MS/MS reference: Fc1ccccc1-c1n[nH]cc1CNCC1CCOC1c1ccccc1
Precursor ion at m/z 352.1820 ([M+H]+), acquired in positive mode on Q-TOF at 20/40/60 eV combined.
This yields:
mz | Relative | annotation
:--- | :--- | :---
121.0456 | 3 | 
128.0502 | 5 | 
146.0430 | 4 | 
148.0565 | 18 | 
155.0611 | 2 | 
158.0407 | 11 | C10H5FN+
175.0680 | 100 | C10H8FN2+
CCS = 182.6
